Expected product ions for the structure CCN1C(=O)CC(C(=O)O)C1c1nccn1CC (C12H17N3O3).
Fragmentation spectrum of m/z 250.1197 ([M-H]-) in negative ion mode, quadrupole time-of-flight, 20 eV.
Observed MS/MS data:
81.045;64 106.053;37 107.061;203 135.093;568 178.098;375 250.119;999
CCS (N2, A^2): 170.3
